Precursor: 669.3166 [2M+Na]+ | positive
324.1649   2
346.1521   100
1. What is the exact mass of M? 323.1634
2. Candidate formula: C19H21N3O2
3. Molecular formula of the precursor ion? C38H42N6NaO4+
4. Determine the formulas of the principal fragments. 346.1521 C19H21N3NaO2+
5. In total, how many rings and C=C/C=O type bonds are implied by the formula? 11
6. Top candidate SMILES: CN1CC(C(=O)N(C)C(c2ccccc2)c2ccccn2)CC1=O
7. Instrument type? Bruker timsTOF Pro 2
8. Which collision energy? 20 eV
9. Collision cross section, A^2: 258.0
